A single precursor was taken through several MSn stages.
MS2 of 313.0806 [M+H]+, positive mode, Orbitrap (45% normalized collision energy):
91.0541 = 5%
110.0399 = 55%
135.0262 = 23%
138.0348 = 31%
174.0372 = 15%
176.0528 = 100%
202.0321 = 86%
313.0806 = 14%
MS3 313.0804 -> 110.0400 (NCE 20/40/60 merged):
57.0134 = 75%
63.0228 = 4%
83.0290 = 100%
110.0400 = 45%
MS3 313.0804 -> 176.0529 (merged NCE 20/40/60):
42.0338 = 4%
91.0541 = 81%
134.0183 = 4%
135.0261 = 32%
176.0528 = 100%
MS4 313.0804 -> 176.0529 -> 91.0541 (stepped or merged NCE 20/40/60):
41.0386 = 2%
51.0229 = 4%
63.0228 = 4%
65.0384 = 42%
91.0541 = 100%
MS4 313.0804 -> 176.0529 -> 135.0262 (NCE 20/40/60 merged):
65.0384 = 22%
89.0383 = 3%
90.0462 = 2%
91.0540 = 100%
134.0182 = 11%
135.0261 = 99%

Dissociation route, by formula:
C17H14FN2OS+ -(C11H9NOS)-> C6H5FN+
C17H14FN2OS+ -(C7H4FNO)-> C10H10NS+ -(C2H3N)-> C8H7S+
Formula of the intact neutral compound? C17H13FN2OS. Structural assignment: C(=O)(Nc1ccccc1F)c1ccc(-c2csc(C)n2)cc1. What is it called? N-(2-fluorophenyl)-4-(2-methyl-1,3-thiazol-4-yl)benzamide.
